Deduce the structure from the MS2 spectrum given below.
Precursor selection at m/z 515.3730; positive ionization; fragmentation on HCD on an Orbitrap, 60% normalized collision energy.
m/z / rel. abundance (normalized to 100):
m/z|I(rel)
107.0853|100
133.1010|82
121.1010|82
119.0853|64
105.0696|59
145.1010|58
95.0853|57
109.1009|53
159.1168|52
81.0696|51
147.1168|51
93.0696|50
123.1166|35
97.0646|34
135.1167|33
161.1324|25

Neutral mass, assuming [M+H-H2O]+: 515.3730 + 17.0033 = 532.3763 Da.
Even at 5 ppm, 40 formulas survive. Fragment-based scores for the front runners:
C32H52O6 -0.2 ppm, 100%
C30H54F2O3S +0.2 ppm, 100%
C33H48N4O2 -2.7 ppm, 100%
C30H51F3O4 +4.4 ppm, 100%
C28H48N6O4 +4.9 ppm, 100%
Rather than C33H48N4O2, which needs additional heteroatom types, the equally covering C32H52O6 is selected (-0.2 ppm, RDBE 7).
Sub-formulas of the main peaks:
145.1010 C11H13+, loss of C21H38O5
133.1010 C10H13+, loss of C22H38O5
121.1010 C9H13+, loss of C23H38O5
119.0853 C9H11+, loss of C23H40O5
107.0853 C8H11+, loss of C24H40O5
105.0696 C8H9+, loss of C24H42O5
95.0853 C7H11+, loss of C25H40O5
Answer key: alisol A 24-acetate (C32H52O6); SMILES CC(=O)OC(C(O)CC(C)C1=C2CC(O)C3C4(C)CCC(=O)C(C)(C)C4CCC3(C)C2(C)CC1)C(C)(C)O
